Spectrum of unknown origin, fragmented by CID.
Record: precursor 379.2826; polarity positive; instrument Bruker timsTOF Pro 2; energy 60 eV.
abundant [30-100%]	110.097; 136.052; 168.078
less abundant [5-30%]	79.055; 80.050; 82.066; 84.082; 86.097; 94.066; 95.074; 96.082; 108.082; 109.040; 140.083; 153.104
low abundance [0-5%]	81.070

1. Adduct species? [M+H]+
2. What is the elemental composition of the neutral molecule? C19H34N6O2
3. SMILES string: COCCn1cc(NC(=O)NCC2(N3CCCCC3)CCN(C)CC2)cn1
4. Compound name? 3-[1-(2-methoxyethyl)-1H-pyrazol-4-yl]-1-({1'-methyl-[1,4'-bipiperidin]-4'-yl}methyl)urea
